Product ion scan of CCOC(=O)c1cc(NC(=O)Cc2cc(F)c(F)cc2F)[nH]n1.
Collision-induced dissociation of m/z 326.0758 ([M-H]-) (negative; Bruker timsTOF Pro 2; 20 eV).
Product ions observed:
peaks = [(145.0266, 2), (154.0620, 2), (168.0262, 6), (171.0062, 3), (180.0411, 14), (234.0482, 3), (263.0631, 4), (306.0699, 100), (326.0757, 13)]
